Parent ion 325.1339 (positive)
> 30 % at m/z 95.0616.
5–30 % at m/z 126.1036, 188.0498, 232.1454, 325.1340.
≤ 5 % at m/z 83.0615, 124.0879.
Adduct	[M+H]+
Formula	C14H20N4O3S
Groups	sulfonamide, pyrrolidine, furan, imidazole
Smiles	CN(Cc1nccn1C)S(=O)(=O)N1CCCC1c1ccco1
Name	2-(furan-2-yl)-N-methyl-N-[(1-methyl-1H-imidazol-2-yl)methyl]pyrrolidine-1-sulfonamide
Instrument	Bruker timsTOF Pro 2
Collision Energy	20/40/60 eV combined
Ccs	168.3
